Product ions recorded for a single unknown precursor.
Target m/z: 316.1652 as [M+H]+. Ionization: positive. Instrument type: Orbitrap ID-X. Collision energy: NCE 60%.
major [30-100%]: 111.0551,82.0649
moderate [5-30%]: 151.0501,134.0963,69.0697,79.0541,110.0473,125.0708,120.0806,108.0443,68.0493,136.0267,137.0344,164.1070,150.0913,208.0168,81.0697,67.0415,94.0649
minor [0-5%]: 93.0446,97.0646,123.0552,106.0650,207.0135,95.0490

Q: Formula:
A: C17H21N3O3
Q: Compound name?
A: EiM08-38832
Q: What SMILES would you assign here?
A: COc1ncccc1NC(=O)CC1(n2cccc2)CCOCC1
